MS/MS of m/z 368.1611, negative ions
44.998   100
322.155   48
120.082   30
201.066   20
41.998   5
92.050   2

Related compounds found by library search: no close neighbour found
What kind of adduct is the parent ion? [M+HCOO]-
Neutral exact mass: 323.1634
What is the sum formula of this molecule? C19H21N3O2
Elemental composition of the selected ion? C20H22N3O4-
Determine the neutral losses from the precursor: CH2O2 (formic acid from the adduct) to 322.155
Are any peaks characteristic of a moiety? 41.998 = cyanate
Substance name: 1-(3,5-DIMETHYLPHENYL)-3-(2-OXO-1-PHENYLPYRROLIDIN-3-YL)UREA
Which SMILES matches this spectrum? Cc1cc(C)cc(NC(=O)NC2CCN(c3ccccc3)C2=O)c1
MS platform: Orbitrap ID-X
CE: merged NCE 15/20/60
